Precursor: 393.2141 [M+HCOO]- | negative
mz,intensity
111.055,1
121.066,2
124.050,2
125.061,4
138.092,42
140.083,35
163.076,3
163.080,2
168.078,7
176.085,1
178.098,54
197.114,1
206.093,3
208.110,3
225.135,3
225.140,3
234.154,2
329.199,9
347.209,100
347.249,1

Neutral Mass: 348.2161
Candidate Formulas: C18H36O2S2 (+0.6 ppm), C18H28N4O3 (-0.7 ppm), C11H28N10OS (-2.7 ppm), C18H33FO3S (+7.0 ppm); 20 CHNOPSFCl formulas within 10 ppm
Formula: C18H28N4O3
Precursor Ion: C19H29N4O5-
Fragments: 347.209 C18H27N4O3-, 178.098 C9H12N3O-, 138.092 C8H12NO-
Groups: amide; alcohol
Smiles: Cn1nc(C2CC(O)C(CNC(=O)CC3=CCCCC3)C2)n(C)c1=O
Instrument: Bruker timsTOF Pro 2
Collision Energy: 40 eV
Ccs: 199.4
